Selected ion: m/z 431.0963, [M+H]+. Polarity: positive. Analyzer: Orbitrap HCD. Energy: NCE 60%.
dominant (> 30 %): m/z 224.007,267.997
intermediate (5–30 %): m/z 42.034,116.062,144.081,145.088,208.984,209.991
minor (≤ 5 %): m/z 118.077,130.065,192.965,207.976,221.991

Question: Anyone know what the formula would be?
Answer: C21H23BrN2O3
Question: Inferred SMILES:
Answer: COC(=O)N1CCc2ccc(Br)cc2C1C(=O)Nc1c(C)cc(C)cc1C
